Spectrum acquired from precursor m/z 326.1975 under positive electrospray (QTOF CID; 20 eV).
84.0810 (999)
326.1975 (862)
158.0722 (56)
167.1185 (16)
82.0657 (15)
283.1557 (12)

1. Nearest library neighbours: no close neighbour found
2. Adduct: [M+H]+
3. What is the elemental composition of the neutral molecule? C18H23N5O
4. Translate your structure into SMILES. CN1CCCC1C(=O)N(Cc1ccc(-n2cncn2)cc1)C1CC1
